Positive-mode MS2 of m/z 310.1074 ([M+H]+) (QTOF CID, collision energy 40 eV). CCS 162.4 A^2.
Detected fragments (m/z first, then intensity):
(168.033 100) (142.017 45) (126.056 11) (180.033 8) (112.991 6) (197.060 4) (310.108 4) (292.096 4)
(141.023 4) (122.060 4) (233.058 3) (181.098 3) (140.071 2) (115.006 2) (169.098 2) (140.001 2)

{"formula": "C13H16ClN5O2", "smiles": "CNC(=O)C1CC(=O)N(C2CN(c3ncc(Cl)cn3)C2)C1"}
